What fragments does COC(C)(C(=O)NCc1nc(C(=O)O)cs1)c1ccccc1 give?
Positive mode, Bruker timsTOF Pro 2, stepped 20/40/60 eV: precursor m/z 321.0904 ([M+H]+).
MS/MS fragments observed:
77.039 128 C6H5+; 103.054 1000 C8H7+; 131.050 150 C9H7O+; 141.010 21 C5H5N2OS+; 141.995 119 C5H4NO2S+; 171.024 30; 271.054 189 C14H11N2O2S+; 289.064 241 C14H13N2O3S+
Ion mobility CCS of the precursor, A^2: 171.2
